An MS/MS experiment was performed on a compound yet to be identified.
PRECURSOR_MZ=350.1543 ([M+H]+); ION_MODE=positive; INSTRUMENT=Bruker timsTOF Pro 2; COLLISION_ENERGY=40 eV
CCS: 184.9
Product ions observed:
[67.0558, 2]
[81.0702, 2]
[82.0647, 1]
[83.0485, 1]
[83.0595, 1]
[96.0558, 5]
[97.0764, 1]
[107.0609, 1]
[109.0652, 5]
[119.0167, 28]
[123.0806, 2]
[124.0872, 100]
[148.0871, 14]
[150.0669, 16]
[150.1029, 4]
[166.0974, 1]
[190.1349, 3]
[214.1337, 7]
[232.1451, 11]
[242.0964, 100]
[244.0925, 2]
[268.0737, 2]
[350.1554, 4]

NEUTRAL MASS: 349.1460
PRECURSOR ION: C17H24N3O3S+
FRAGMENTS: 242.0964 C10H16N3O2S+; 150.0669 C7H8N3O+; 148.0871 C8H10N3+; 124.0872 C6H10N3+; 119.0167 C4H7O2S+
FORMULA: C17H23N3O3S
SMILES: O=C(CC1C=CCC1)Nc1cc(C2CC2)nn1C1CCS(=O)(=O)C1
NAME: 2-(cyclopent-2-en-1-yl)-N-[3-cyclopropyl-1-(1,1-dioxo-1lambda6-thiolan-3-yl)-1H-pyrazol-5-yl]acetamide
